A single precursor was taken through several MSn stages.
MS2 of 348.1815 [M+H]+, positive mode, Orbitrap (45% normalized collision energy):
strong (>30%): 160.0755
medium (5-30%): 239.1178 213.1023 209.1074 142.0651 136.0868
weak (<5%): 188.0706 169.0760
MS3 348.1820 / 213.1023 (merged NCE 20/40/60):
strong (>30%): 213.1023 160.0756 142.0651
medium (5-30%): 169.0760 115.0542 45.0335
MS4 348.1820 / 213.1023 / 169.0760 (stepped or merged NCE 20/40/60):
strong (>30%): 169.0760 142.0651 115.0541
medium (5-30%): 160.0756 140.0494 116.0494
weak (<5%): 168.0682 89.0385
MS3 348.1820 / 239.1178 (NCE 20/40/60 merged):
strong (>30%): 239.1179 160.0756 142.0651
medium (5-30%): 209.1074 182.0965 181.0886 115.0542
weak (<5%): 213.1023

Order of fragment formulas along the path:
C20H22N5O+, minus C7H9N3 gives C13H13N2O+, minus C2H4O gives C11H9N2+
C20H22N5O+, minus C5H7N3 gives C15H15N2O+
Elemental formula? C20H21N5O
Identify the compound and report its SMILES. C1CN(c2ccnc(C)n2)CCN1C(=O)c1ccc2cc(C)ccc2n1
